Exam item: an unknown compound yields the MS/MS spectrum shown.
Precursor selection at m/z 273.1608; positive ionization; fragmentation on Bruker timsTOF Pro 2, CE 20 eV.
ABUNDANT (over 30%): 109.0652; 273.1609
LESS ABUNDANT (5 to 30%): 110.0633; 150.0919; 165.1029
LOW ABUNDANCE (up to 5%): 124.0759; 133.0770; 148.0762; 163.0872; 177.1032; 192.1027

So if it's [M+H]+, the molecule itself is 273.1608 - 1.0073 = 272.1535 Da.
Candidate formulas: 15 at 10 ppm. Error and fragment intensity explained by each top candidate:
C13H21FN2O3 -0.4 ppm, 79%
C14H25O3P -2.2 ppm, 54%
C16H20N2O2 +3.8 ppm, 90%
C13H24N2O2S -8.5 ppm, 79%
C9H17FN8O +9.5 ppm, 84%
Taking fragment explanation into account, C16H20N2O2 ranks highest (+3.8 ppm; RDBE 8).
Annotated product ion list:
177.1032 C10H13N2O+, loss of C6H8O
165.1029 C9H13N2O+, loss of C7H8O
150.0919 C9H12NO+, loss of C7H9NO
109.0652 C7H9O+, loss of C9H12N2O
This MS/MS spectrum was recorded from CCc1ccc(CNC2CCOC2c2cccnc2)o1, which has the formula C16H20N2O2.
Stereochemical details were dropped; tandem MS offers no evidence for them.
